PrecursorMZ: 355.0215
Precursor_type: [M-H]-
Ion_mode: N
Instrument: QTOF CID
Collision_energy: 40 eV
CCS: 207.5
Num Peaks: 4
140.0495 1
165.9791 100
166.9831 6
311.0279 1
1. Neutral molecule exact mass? 356.0289
2. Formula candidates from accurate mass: C17H12N2O3S2 (-0.4 ppm), C16H8N2O8 (+2.0 ppm), C13H12ClF3O6 (+3.7 ppm), C7H13ClF3N4O5P (+6.6 ppm), C16H9ClN4O4 (-6.9 ppm); 159 CHNOPSFCl formulas within 10 ppm
3. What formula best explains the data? C17H12N2O3S2
4. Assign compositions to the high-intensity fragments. 165.9791 C7H4NS2-
5. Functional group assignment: carboxylic acid; amide; benzene ring; thiophene; thiazole
6. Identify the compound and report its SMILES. O=C(O)C1CN(C(=O)c2csc(-c3ccsc3)n2)c2ccccc21
